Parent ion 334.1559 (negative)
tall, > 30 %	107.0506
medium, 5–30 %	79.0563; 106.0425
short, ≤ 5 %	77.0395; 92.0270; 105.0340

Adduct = [M-H]-
Candidate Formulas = C20H21N3O2 (-0.6 ppm), C15H21F4N3O (+3.3 ppm), C10H22FN9OS (-6.1 ppm); 35 CHNOPSFCl formulas within 10 ppm
Formula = C20H21N3O2
Groups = amide; phenol; benzene ring; pyrazole
Name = N-{[2-(3,5-dimethyl-1H-pyrazol-1-yl)phenyl]methyl}-2-(3-hydroxyphenyl)acetamide
Smiles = Cc1cc(C)n(-c2ccccc2CNC(=O)Cc2cccc(O)c2)n1
Instrument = Bruker timsTOF Pro 2
Collision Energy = 60 eV
Ccs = 179.6
